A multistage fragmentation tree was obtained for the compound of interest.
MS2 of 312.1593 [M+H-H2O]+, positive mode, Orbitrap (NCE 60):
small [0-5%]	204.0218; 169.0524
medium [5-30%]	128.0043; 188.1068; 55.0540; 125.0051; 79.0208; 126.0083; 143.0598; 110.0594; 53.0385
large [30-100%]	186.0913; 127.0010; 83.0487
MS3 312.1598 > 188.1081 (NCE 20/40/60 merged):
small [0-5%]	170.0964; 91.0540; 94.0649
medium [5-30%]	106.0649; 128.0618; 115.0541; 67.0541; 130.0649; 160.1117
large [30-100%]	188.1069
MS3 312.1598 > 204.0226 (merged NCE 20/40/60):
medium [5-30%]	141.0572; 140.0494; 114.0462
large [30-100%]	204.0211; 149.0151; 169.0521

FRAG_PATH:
C19H22NO3+ -(C7H8O2)-> C12H14NO+
Q: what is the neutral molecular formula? C19H23NO4
Which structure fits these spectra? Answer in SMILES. CC(C)(CC(=O)O)CC(=O)Nc1ccc2oc3c(c2c1)CCCC3
